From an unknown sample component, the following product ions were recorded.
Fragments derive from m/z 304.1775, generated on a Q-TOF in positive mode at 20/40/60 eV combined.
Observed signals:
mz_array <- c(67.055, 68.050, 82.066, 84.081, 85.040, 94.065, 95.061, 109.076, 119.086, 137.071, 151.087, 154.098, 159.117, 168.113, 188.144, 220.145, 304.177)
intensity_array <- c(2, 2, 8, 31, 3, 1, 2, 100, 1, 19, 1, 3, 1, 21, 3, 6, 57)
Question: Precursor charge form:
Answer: [M+H]+
Question: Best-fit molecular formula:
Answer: C15H21N5O2
Question: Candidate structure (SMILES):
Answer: Cc1c(CC(=O)NC2CCCC2Oc2cn[nH]c2)cnn1C
